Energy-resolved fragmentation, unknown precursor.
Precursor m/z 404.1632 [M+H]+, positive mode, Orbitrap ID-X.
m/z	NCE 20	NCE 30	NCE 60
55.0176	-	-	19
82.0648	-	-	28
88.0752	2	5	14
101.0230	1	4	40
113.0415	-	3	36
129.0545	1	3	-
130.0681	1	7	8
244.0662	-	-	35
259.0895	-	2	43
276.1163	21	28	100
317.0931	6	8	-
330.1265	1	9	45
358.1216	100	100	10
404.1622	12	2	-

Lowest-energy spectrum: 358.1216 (C18H20N3O3S+) on top. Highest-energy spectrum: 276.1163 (C14H18N3OS+) on top.
{"fragments": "358.1216 C18H20N3O3S+; 330.1265 C17H20N3O2S+; 276.1163 C14H18N3OS+; 259.0895 C14H15N2OS+; 244.0662 C13H12N2OS+; 101.0230 C4H5O3+; 82.0648 C5H8N+; 55.0176 C3H3O+", "formula": "C20H25N3O4S", "smiles": "CCOC(=O)CCC(=O)N1CCC(c2nnc(-c3ccccc3OC)s2)CC1"}
